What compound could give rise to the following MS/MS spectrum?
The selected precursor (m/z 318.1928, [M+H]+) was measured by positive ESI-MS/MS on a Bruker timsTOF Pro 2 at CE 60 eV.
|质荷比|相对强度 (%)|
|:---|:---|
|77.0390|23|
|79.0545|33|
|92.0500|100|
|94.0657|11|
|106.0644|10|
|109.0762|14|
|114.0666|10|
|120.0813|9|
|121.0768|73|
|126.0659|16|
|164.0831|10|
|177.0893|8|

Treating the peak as [M+H]+ leaves a neutral of 318.1928 - 1.0073 = 317.1855 Da.
15 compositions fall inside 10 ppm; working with C16H23N5O2 (+1.1 ppm; RDBE 8).
Peak-by-peak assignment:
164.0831 C8H10N3O+, loss of C8H14N2O
126.0659 C5H8N3O+, loss of C11H16N2O
121.0768 C7H9N2+, loss of C9H15N3O2
114.0666 C4H8N3O+, loss of C12H16N2O
109.0762 C6H9N2+, loss of C10H15N3O2
94.0657 C6H8N+, loss of C10H16N4O2
92.0500 C6H6N+, loss of C10H18N4O2
79.0545 C6H7+, loss of C10H17N5O2
77.0390 C6H5+, loss of C10H19N5O2
Parts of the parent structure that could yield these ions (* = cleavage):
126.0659 *C(*)c1nn(C)c(=O)n1C
121.0768 *CNc1cccc(C)n1
114.0666 *c1nn(C)c(=O)n1C
109.0762 *Nc1cccc(C)n1
The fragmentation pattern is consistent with Cc1cccc(NCC2CC(c3nn(C)c(=O)n3C)CC2O)n1, formula C16H23N5O2.
